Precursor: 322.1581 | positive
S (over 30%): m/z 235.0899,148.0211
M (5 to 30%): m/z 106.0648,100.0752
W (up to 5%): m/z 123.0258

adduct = [M+H]+
formula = C16H23N3O2S
fragments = 235.0899 C12H15N2OS+; 148.0211 C8H6NS+; 106.0648 C7H8N+
diagnostic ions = 100.0752 = methylene-morpholinium
rdbe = 7
smiles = CCCC(=O)NC(=S)Nc1ccc(CN2CCOCC2)cc1
name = N-{[4-(morpholin-4-ylmethyl)phenyl]carbamothioyl}butanamide
instrument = Orbitrap ID-X
collision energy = NCE 20%
